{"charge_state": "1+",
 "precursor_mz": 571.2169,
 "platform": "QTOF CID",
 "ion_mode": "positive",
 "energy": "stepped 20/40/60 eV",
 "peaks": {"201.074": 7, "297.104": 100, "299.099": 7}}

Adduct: [2M+Na]+
Formula: C15H18N2OS
Precursor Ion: C30H36N4NaO2S2+
Fragments: 297.104 C15H18N2NaOS+; 201.074 C13H13S+
Smiles: CCc1ccc(C(NC(=O)CN)c2cccs2)cc1
